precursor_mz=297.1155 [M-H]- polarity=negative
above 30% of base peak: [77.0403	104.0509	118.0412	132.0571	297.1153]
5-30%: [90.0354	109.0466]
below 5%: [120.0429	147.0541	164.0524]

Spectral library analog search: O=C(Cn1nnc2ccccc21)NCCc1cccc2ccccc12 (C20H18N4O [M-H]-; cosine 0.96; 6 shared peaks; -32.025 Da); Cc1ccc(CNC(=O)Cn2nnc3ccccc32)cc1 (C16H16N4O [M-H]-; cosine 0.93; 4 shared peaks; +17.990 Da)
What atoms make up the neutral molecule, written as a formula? C16H15FN4O
What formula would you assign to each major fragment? 132.0571 C7H6N3-, 118.0412 C6H4N3-, 109.0466 C7H6F-
Output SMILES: O=C(Cn1nnc2ccccc21)NCCc1cccc(F)c1
Instrument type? Bruker timsTOF Pro 2
CE: 20/40/60 eV combined
Collision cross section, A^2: 170.5
